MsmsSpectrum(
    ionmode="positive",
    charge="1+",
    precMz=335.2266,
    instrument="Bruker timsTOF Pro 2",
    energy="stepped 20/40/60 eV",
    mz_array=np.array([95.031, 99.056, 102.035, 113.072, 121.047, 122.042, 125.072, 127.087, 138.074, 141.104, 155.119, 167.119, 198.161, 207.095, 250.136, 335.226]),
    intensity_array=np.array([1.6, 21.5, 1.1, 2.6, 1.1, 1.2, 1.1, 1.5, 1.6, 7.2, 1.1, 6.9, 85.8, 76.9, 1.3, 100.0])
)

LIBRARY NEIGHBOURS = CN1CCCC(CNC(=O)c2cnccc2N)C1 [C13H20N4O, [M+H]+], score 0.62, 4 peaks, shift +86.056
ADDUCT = [M+H]+
FORMULA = C15H28F2N4O2
FRAGMENTS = 207.095 C8H13F2N2O2+, 198.161 C10H20N3O+, 99.056 C4H7N2O+
RDBE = 3
GROUPS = tertiary amine, urea, piperazine
SMILES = CN1CCN(CCNC(=O)N2CC(OCC(F)F)C2)CC1(C)C
NAME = 3-(2,2-difluoroethoxy)-N-[2-(3,3,4-trimethylpiperazin-1-yl)ethyl]azetidine-1-carboxamide
